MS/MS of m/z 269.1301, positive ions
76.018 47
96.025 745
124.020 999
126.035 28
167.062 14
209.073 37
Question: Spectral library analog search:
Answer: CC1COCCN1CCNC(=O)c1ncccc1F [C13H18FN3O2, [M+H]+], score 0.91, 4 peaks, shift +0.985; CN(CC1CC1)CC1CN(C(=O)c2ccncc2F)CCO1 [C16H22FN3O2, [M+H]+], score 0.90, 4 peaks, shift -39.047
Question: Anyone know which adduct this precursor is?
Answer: [M+H]+
Question: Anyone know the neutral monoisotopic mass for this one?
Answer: 268.1223
Question: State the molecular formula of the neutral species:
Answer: C13H17FN2O3
Question: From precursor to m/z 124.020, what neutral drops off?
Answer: C7H15NO2
Question: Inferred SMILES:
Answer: C1CN(C(=O)c2cncc(F)c2)C(CCOC)CO1
Question: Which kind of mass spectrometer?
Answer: Bruker timsTOF Pro 2
Question: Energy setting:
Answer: 40 eV
Question: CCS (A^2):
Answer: 159.7
